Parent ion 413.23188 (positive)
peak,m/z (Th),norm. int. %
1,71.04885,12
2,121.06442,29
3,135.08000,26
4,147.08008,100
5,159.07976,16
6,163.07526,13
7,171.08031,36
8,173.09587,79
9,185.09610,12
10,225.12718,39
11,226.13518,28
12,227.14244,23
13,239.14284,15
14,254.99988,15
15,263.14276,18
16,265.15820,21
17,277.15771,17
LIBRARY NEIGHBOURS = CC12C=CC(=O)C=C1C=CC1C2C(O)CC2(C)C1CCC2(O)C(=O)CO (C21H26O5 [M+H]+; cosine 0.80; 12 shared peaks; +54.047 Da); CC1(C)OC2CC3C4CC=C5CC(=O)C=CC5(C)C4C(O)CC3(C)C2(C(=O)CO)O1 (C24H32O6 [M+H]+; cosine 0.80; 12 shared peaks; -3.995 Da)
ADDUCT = [M+H-H2O]+
FORMULA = C25H34O6
FRAGMENTS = 227.14244 C16H19O+; 226.13518 C16H18O+; 225.12718 C16H17O+; 173.09587 C12H13O+; 171.08031 C12H11O+; 147.08008 C10H11O+; 135.08000 C9H11O+; 121.06442 C8H9O+
SMILES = C1=CC(=O)C=C2CCC3C(C(O)CC4(C)C3CC3OC(CCC)OC34C(=O)CO)C12C
NAME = budesonide
INSTRUMENT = Orbitrap ID-X
COLLISION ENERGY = NCE 30
